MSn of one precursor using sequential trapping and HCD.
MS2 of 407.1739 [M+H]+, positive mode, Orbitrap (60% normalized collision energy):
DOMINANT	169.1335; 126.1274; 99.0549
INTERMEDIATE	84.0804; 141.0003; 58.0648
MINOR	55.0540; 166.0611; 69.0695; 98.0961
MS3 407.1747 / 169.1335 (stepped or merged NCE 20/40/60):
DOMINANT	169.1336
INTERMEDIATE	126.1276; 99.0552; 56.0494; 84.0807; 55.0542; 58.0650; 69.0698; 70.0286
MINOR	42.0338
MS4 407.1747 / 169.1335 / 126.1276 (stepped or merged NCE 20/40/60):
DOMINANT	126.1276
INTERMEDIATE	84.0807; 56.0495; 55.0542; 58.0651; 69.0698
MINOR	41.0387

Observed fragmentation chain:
C19H27N4O4S+, minus C10H10N2O3S gives C9H17N2O+, minus CHNO gives C8H16N+
What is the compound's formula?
C19H26N4O4S
Give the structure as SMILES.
C1(C)CCN(CCNC(=O)c2nc(CCS(=O)(=O)c3ccccc3)no2)CC1
Compound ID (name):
3-[2-(BENZENESULFONYL)ETHYL]-N-[2-(4-METHYLPIPERIDIN-1-YL)ETHYL]-1,2,4-OXADIAZOLE-5-CARBOXAMIDE
